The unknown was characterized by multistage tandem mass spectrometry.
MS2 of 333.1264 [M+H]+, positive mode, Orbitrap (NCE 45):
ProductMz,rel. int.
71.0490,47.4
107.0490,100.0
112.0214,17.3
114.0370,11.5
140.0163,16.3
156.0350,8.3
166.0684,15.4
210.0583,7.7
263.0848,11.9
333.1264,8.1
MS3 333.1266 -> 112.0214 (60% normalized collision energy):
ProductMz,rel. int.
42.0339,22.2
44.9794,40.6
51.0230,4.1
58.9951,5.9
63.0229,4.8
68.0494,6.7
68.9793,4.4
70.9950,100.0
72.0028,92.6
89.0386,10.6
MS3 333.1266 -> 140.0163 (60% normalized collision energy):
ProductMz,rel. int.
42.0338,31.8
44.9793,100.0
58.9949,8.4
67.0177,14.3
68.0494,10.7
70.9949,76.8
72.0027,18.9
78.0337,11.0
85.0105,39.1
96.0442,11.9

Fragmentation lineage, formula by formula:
C17H21N2O3S+ -(C12H15NO3)-> C5H6NS+
C17H21N2O3S+ -(C11H15NO2)-> C6H6NOS+
1. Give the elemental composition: C17H20N2O3S
2. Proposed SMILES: Cc1nc(C2CCCOC2)sc1C(=O)NCc1cccc(O)c1
